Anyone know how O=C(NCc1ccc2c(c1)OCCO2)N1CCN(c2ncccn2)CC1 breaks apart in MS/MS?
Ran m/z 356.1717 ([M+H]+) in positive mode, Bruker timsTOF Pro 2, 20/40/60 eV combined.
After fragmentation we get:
Ion m/z:
77.0387; 93.0698; 105.0336; 121.0650; 122.0716; 123.0445; 149.0603; 165.1140; 251.0858
Intensity:
6; 2; 3; 4; 10; 8; 100; 7; 3
annotation:
C6H5+; C7H9+; C7H5O+; C8H9O+; C6H8N3+; C7H7O2+; C9H9O2+; C8H13N4+; -
Ion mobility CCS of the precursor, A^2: 172.3
